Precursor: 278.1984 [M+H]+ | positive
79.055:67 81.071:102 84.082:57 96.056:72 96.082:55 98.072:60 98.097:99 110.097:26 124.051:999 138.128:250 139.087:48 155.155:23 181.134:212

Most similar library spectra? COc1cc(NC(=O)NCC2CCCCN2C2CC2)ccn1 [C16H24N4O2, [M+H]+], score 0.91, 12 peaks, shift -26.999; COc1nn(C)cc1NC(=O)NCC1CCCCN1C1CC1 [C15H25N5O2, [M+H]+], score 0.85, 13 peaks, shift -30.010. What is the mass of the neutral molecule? 277.1903. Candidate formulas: C11H24FN5O2 (-1.0 ppm), C14H23N5O (+3.1 ppm), C13H27NO5 (+7.9 ppm); 7 CHNOPSFCl formulas within 10 ppm. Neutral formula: C14H23N5O. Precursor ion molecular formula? C14H24N5O+. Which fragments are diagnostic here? 84.082 = tetrahydropyridinium (piperidine type). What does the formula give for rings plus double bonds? 6. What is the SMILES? Cn1ccc(NC(=O)NCC2CCCCN2C2CC2)n1. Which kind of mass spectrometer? Bruker timsTOF Pro 2. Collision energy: 40 eV. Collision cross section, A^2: 166.7.
